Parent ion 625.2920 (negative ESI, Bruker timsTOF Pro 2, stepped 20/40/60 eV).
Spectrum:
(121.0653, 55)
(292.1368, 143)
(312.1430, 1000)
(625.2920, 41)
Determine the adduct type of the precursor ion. [2M-H]-
Give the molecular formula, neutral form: C16H21F2NO3
Which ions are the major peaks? 121.0653 C8H9O-
Give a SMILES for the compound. CC(C(=O)NCC1(O)CCC(F)(F)CC1)c1cccc(O)c1
